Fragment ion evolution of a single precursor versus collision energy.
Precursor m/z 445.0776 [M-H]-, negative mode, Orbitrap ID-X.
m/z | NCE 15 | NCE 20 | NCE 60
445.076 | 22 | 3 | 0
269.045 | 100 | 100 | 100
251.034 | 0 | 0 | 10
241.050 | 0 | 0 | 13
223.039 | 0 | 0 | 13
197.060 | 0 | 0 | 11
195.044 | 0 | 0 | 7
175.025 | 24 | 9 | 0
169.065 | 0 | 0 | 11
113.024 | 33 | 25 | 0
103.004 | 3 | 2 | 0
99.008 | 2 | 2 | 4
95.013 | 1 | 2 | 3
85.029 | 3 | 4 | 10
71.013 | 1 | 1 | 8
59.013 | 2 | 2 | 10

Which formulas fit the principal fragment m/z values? 269.045 C15H9O5-, 241.050 C14H9O4-, 223.039 C14H7O3-, 175.025 C6H7O6-, 113.024 C5H5O3-, 85.029 C4H5O2-, 59.013 C2H3O2-
Which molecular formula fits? C21H18O11
Predicted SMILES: C1(O)C(Oc2cc3oc(-c4ccccc4)cc(=O)c3c(O)c2O)OC(C(=O)O)C(O)C1O
Assigned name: Baicalin
